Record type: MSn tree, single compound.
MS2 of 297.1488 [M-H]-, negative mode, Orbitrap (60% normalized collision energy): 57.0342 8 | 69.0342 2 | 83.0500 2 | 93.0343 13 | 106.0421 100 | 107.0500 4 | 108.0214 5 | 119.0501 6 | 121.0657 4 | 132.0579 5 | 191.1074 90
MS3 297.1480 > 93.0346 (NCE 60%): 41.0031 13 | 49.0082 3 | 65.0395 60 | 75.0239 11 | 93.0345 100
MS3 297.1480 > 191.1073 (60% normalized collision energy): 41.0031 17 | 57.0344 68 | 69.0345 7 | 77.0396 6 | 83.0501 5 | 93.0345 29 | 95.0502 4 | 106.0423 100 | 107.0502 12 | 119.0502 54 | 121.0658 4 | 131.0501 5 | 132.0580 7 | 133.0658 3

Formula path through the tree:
C19H21O3- -(C13H16O2)-> C6H5O-
C19H21O3- -(C7H6O)-> C12H15O2-
- Deduce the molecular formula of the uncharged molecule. C19H22O3
- Assigned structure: C(CC(=O)CCCCc1ccc(O)cc1)c1ccc(O)cc1
- What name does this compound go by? Acerogenin G
